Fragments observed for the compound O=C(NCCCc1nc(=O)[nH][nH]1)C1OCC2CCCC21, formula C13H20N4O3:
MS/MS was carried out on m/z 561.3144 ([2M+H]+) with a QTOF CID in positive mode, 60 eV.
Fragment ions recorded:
- >30%: 111.0810, 281.1616
- 5-30%: 91.0546, 93.0702, 126.0661, 143.0937
- <5%: 67.0551, 77.0407
CCS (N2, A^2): 242.3
